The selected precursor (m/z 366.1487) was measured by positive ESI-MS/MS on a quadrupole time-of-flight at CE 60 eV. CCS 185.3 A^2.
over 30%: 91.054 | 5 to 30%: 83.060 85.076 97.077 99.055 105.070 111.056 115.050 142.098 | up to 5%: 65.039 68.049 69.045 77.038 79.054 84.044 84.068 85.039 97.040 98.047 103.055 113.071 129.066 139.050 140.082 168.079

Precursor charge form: [M+H]+. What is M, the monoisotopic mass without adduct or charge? 365.1409. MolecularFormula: C17H23N3O4S. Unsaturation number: 8. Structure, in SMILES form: CC(C)(C)c1ccccc1S(=O)(=O)N1CCN2C(=O)C(=O)NCC2C1.
